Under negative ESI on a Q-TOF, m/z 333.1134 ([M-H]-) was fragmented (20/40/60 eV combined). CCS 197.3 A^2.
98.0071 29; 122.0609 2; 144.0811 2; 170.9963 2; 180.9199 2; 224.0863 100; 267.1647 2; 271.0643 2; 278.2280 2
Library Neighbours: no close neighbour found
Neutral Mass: 334.1212
Formula: C14H18N6O2S
Name: 4-(4-methyl-1,3-thiazole-5-amido)-N-(1H-pyrazol-4-yl)piperidine-1-carboxamide
Smiles: Cc1ncsc1C(=O)NC1CCN(C(=O)Nc2cn[nH]c2)CC1
